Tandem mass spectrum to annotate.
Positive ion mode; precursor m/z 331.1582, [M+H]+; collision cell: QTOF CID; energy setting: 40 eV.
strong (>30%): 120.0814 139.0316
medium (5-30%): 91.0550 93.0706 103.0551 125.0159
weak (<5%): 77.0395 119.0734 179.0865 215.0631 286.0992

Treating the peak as [M+H]+ leaves a neutral of 331.1582 - 1.0073 = 330.1509 Da.
47 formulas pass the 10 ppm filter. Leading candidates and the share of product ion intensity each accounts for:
C17H22N4OS -1.5 ppm, 100%
C14H20F2N4O3 +1.7 ppm, 100%
C19H23ClN2O +3.1 ppm, 100%
No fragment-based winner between C19H23ClN2O and C17H22N4OS; C19H23ClN2O is assigned (+3.1 ppm, RDBE 9).
Interpretation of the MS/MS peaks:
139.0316 C8H8Cl+, loss of C11H16N2O
125.0159 C7H6Cl+, loss of C12H18N2O; chlorobenzyl
120.0814 C8H10N+, loss of C11H14ClNO
103.0551 C8H7+, loss of C11H17ClN2O
93.0706 C7H9+, loss of C12H15ClN2O
91.0550 C7H7+, loss of C12H17ClN2O; benzyl/tropylium
77.0395 C6H5+, loss of C13H19ClN2O; phenyl
Assign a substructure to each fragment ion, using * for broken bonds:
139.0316 *CCc1ccc(Cl)cc1
125.0159 *Cc1ccc(Cl)cc1
Best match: CN(C)Cc1ccc(CNC(=O)CCc2ccc(Cl)cc2)cc1 [C19H23ClN2O]
